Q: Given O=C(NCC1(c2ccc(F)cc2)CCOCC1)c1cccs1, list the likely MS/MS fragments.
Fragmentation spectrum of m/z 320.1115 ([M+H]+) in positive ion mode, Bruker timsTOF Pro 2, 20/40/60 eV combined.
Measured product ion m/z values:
30-100%: 110.990 [C5H3OS+]
5-30%: 109.045 [C7H6F+], 112.987, 128.017 [C5H6NOS+], 147.061 [C10H8F+], 320.112 [C17H19FNO2S+]
0-5%: 82.995 [C4H3S+], 175.093 [C12H12F+]
CCS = 170.4
